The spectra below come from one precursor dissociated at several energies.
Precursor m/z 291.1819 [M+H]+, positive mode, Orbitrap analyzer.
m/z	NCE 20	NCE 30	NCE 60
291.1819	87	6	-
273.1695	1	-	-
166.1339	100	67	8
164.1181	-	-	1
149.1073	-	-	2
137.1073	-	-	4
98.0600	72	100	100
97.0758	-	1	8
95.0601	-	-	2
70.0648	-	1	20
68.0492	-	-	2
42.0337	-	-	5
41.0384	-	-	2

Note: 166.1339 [C9H16N3+] is the top peak at low CE, replaced by 98.0600 [C5H8NO+] once the energy is high.
{"fragments": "166.1339 C9H16N3+; 98.0600 C5H8NO+; 70.0648 C4H8N+", "formula": "C15H22N4O2", "smiles": "Cc1cc(C2CCCN(C(=O)C3CCC(=O)N3C)C2)n[nH]1"}
